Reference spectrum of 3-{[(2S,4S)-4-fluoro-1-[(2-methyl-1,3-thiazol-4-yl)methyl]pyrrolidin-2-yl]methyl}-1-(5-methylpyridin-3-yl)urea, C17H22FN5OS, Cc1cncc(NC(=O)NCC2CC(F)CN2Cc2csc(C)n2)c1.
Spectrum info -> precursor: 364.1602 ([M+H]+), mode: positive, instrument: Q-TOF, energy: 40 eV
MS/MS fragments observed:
Strong (30-100%): 112.0221 [C5H6NS+] 135.0558 [C7H7N2O+] 213.0862 [C10H14FN2S+]
Weak (0-5%): 70.9959
CCS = 186.3
